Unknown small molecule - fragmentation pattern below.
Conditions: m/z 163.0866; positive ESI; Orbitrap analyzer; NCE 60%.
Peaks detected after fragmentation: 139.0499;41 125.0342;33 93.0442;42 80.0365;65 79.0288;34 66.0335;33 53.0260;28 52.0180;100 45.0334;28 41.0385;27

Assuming [M+H-H2O]+, what neutral mass results? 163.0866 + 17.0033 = 180.0899 Da.
2 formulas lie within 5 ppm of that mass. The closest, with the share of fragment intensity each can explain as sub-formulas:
C9H12N2O2 +0.1 ppm, 83%
best_formula=C9H12N2O2 ppm_error=+0.1 rdbe=5
Can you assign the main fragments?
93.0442 C5H5N2+, loss of C4H6O
80.0365 C4H4N2+, loss of C5H7O
79.0288 C4H3N2+, loss of C5H8O
41.0385 C3H5+, loss of C6H6N2O
The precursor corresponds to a C9H12N2O2 species with structure n1c(C(=O)O)cn2c1CCC(C)C2.
